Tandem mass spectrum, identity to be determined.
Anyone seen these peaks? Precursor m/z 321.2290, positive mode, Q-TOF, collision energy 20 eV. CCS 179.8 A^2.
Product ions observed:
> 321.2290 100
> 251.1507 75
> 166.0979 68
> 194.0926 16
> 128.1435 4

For [M+H]+ the neutral molecule weighs 321.2290 - 1.0073 = 320.2217.
Elemental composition C17H28N4O2 (+1.6 ppm, RDBE 6), picked from 14 formulas within 10 ppm.
Identify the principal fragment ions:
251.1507 C12H19N4O2+, loss of C5H10
194.0926 C9H12N3O2+, loss of C8H17N
166.0979 C8H12N3O+, loss of C9H17NO
128.1435 C8H18N+, loss of C9H11N3O2
Cleaved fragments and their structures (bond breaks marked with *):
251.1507 *N(C(=O)Cn1nc2n(c1=O)CCCCC2)C1CC1
194.0926 *C(=O)Cn1nc2n(c1=O)CCCCC2
166.0979 *Cn1nc2n(c1=O)CCCCC2
128.1435 *N(C1CC1)C(C)C(C)C
With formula C17H28N4O2, the structure that explains the spectrum is CC(C)C(C)N(C(=O)Cn1nc2n(c1=O)CCCCC2)C1CC1.
